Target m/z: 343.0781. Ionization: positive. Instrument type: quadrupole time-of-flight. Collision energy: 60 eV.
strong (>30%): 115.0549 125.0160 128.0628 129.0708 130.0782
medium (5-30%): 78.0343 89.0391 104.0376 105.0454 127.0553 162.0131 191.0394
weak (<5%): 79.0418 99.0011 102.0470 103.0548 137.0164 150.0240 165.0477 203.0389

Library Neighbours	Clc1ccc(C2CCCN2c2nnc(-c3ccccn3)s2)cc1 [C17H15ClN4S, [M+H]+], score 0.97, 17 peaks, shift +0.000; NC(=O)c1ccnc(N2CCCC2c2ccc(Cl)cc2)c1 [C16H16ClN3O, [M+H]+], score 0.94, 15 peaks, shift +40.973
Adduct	[M+H]+
Candidate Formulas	C17H15ClN4S (+0.7 ppm), C10H15FN2O10 (-0.7 ppm), C7H15F4N4O5P (-2.3 ppm), C11H20Cl2N4O2S (+7.1 ppm), C14H18F4OS2 (-7.9 ppm); 111 CHNOPSFCl formulas within 10 ppm
Formula	C17H15ClN4S
Groups	benzene ring; pyridine; pyrrolidine; aryl chloride
Name	2-{5-[2-(3-chlorophenyl)pyrrolidin-1-yl]-1,3,4-thiadiazol-2-yl}pyridine
Smiles	Clc1cccc(C2CCCN2c2nnc(-c3ccccn3)s2)c1
